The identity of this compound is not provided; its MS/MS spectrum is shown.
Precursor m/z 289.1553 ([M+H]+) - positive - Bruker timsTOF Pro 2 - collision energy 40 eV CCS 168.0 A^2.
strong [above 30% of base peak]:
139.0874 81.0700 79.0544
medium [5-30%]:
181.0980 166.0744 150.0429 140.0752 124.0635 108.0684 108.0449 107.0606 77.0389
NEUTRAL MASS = 288.1474
PRECURSOR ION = C16H21N2O3+
FRAGMENTS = 139.0874 C7H11N2O+, 81.0700 C6H9+, 79.0544 C6H7+
DIAGNOSTIC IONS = 77.0389 = phenyl
FORMULA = C16H20N2O3
RDBE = 8
GROUPS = amide, methoxy, benzene ring
SMILES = COc1ccc(NC(C)=O)cc1NC(=O)C1CC=CCC1
